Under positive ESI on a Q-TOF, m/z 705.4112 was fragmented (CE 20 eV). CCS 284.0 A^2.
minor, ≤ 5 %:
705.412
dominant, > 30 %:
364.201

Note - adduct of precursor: [2M+Na]+. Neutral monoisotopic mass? 341.2103. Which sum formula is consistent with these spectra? C20H27N3O2. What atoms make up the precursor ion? C40H54N6NaO4+.
